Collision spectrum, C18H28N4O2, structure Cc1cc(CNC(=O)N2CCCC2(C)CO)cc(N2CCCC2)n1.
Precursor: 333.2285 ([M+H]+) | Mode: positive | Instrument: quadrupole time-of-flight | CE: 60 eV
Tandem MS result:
{"moz": [119.0609, 134.0844, 147.0561, 164.0825, 176.0824, 176.1317, 216.1137, 218.1293], "I": [10, 6, 17, 7, 100, 11, 76, 78]}
CCS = 186.2
